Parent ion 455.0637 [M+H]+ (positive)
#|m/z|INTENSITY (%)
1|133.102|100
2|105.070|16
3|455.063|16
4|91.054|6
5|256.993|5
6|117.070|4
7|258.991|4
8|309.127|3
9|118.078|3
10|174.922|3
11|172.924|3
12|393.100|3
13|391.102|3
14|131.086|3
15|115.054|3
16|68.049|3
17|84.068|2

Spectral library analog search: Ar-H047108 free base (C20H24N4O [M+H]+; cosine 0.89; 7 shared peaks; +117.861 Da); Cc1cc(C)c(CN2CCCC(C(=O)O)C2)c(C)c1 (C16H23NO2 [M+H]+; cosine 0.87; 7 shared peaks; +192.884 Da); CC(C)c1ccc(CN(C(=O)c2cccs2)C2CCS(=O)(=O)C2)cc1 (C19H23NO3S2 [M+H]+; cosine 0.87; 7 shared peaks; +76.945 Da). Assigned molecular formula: C19H23BrN2O4S. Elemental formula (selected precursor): C19H24BrN2O4S+. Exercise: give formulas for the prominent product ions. 256.993 C9H10BrN2O2+, 133.102 C10H13+, 117.070 C9H9+. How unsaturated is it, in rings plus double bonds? 9. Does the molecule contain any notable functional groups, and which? amide; sulfonamide; benzene ring; piperazine; furan; aryl bromide. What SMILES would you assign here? Cc1cc(C)c(C)c(S(=O)(=O)N2CCN(C(=O)c3ccc(Br)o3)CC2)c1C. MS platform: Bruker timsTOF Pro 2. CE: 20/40/60 eV combined. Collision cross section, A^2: 197.5.
